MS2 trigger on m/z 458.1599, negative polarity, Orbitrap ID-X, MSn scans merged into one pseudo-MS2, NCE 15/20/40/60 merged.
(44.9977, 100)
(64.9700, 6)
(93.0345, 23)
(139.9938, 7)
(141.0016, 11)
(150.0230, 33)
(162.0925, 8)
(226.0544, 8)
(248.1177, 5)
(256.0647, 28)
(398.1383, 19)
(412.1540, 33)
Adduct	[M+HCOO]-
Candidate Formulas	C18H27N3O6S (-0.9 ppm), C15H29Cl2F4N3O (-1.7 ppm), C17H30F2NO4PS (+3.8 ppm), C19H29ClN3O3P (-4.4 ppm), C15H25F6NO5 (-4.8 ppm); 64 CHNOPSFCl formulas within 5 ppm
Formula	C18H27N3O6S
Smiles	COc1ccc(S(=O)(=O)N2CCOCC2)cc1C(=O)NCCN1CCOCC1
